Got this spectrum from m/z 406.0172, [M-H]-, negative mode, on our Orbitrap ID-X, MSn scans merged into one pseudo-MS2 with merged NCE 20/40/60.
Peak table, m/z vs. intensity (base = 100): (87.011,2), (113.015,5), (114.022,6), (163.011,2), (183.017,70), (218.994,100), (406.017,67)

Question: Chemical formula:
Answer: C16H8ClF6N3O
Question: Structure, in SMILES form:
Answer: O=C(Nc1ccc(C(F)(F)F)cc1)c1cc(Cl)cc2[nH]c(C(F)(F)F)nc12
